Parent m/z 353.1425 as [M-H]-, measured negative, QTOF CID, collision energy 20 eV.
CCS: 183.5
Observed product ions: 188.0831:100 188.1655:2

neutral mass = 354.1492
precursor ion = C19H18FN4O2-
fragments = 188.0831 C10H10N3O-
formula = C19H19FN4O2
rdbe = 12
groups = urea; benzene ring; pyrimidine; aryl fluoride
smiles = O=C(NCCc1ccc(F)cc1)N(C)Cc1nc2ccccc2c(=O)[nH]1
name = 1-[2-(4-fluorophenyl)ethyl]-3-methyl-3-[(4-oxo-3,4-dihydroquinazolin-2-yl)methyl]urea
